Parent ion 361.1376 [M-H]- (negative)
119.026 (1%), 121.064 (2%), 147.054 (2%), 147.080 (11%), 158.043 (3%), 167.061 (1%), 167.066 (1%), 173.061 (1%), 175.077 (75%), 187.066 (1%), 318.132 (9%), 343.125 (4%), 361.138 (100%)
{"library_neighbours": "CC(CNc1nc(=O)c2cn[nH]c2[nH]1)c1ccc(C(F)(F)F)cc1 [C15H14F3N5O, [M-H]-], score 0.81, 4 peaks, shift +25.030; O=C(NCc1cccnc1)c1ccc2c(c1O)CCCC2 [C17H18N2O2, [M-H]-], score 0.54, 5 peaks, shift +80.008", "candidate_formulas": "C12H26ClF2N4O2P (-0.3 ppm), C19H20F2N2O3 (+1.9 ppm), C18H25ClF2O3 (-3.2 ppm), C13H25ClF2N2O5 (+7.9 ppm); 92 CHNOPSFCl formulas within 10 ppm", "formula": "C19H20F2N2O3", "precursor_ion": "C19H19F2N2O3-", "groups": "amide, benzene ring, pyridine", "smiles": "Cc1cc2c(cc1C)OC(C(=O)NCc1ccnc(OCC(F)F)c1)C2", "instrument": "Bruker timsTOF Pro 2", "collision_energy": "20 eV", "ccs": "196.9"}
